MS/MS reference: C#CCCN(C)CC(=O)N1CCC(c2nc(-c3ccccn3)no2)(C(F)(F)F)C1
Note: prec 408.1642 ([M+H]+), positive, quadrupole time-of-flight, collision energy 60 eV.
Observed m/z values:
	m_z: 77.039, h: 10, assignment: C6H5+
	m_z: 78.034, h: 7, assignment: C5H4N+
	m_z: 79.054, h: 9, assignment: C6H7+
	m_z: 80.050, h: 73, assignment: C5H6N+
	m_z: 81.057, h: 100
	m_z: 94.065, h: 19, assignment: C6H8N+
	m_z: 96.081, h: 41, assignment: C6H10N+
	m_z: 150.053, h: 8, assignment: C6H7F3N+
